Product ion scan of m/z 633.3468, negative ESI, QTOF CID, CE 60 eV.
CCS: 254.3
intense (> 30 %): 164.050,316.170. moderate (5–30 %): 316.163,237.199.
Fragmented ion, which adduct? [2M-H]-
Monoisotopic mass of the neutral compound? 317.1773
Neutral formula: C14H27N3O3S
For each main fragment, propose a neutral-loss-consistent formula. 316.170 C14H26N3O3S-, 237.199 C14H25N2O-, 164.050 C4H10N3O2S-
What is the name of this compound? 4-(4-cyclohexylbutanoyl)piperazine-1-sulfonamide
Structure, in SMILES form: N1(C(=O)CCCC2CCCCC2)CCN(S(N)(=O)=O)CC1
